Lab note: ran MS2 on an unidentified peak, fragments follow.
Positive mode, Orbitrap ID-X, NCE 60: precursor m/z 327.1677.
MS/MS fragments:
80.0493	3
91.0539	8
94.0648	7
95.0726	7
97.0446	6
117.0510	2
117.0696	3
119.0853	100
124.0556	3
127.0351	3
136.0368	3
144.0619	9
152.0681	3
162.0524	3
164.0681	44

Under [M+H]+, neutral M equals 327.1677 - 1.0073 = 326.1604 Da.
Mass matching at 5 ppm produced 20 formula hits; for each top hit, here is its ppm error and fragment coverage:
C15H18N8O +0.2 ppm, 89%
C17H21F3N2O -0.5 ppm, 100%
C12H19FN8O2 -3.3 ppm, 93%
C10H18F4N8 +4.2 ppm, 98%
C14H22N4O5 +4.3 ppm, 90%
Coverage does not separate C17H21F3N2O from C10H18F4N8; the formula is C17H21F3N2O (-0.5 ppm, RDBE 7).
Proposed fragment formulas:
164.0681 C7H9F3N+, loss of C10H13NO
144.0619 C7H8F2N+, loss of C10H14FNO
136.0368 C5H5F3N+, loss of C12H17NO
119.0853 C9H11+, loss of C8H11F3N2O
95.0726 C6H9N+, loss of C11H13F3NO
94.0648 C6H8N+, loss of C11H14F3NO
91.0539 C7H7+, loss of C10H15F3N2O; benzyl/tropylium
Assign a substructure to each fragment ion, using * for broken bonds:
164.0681 *CC12CNCC1(C(F)(F)F)C2
119.0853 *Cc1cccc(CC)c1
95.0726 *CC12CNCC1(*)C2
94.0648 *CC12CNCC1(*)C2
Confirmed: FC(F)(F)C12CNCC1(CNC(=O)Cc1cccc(CC)c1)C2 (C17H21F3N2O).
